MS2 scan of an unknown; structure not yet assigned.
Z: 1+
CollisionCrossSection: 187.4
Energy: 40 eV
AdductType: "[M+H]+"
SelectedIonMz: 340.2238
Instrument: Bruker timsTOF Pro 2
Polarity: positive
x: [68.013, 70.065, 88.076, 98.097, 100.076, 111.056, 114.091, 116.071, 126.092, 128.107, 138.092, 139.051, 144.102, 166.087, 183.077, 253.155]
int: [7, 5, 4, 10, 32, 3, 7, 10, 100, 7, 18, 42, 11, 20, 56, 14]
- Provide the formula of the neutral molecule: C17H29N3O4
- Functional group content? amide; alcohol; tertiary amine; morpholine
- Chemical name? N-[2-hydroxy-3-(morpholin-4-yl)propyl]-N-methyl-3-(pentan-3-yl)-1,2-oxazole-5-carboxamide
- Candidate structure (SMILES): CCC(CC)c1cc(C(=O)N(C)CC(O)CN2CCOCC2)on1
